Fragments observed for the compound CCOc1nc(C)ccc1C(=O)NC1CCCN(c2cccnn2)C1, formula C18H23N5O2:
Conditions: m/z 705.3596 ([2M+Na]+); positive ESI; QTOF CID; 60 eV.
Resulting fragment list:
strong (>30%): 364.175 [C18H23N5NaO2+]
medium (5-30%): 336.143 [C16H19N5NaO2+]
weak (<5%): 158.023 [C9H4NO2+] 179.094 [C8H11N4O+]
CCS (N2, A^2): 262.3
